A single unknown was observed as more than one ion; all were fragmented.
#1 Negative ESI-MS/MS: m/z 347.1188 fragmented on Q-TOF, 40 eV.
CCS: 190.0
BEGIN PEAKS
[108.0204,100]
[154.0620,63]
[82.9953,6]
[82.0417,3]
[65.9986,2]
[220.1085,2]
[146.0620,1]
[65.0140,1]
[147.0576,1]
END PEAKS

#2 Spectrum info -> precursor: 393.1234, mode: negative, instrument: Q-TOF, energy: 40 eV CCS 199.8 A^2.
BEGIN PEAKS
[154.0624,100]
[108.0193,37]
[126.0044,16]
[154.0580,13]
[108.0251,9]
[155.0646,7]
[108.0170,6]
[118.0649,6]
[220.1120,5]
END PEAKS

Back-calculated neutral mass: 348.1261 from 347.1188 as [M-H]-; 348.1252 from 393.1234 as [M+HCOO]-.
1. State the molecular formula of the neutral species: C16H20N4O3S
2. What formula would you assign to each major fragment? from the [M+HCOO]- precursor, 154.0624 C6H8N3O2-; 108.0193 C4H2N3O-
3. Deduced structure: CCOC(=O)c1c[nH]n(C2CCN(C(=O)c3cccs3)CC2)c1=N
